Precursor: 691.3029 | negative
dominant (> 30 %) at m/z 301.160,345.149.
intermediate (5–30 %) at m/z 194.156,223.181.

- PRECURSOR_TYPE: [2M-H]-
- Assigned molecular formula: C15H26N2O5S
- What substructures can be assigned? carboxylic acid; amide; sulfonamide; piperidine
- Any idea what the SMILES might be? CS(=O)(=O)N1CCC(NC(=O)C2(C(=O)O)CCCCCC2)CC1
- Which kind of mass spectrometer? Bruker timsTOF Pro 2
- Collision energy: stepped 20/40/60 eV
- Collision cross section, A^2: 254.0
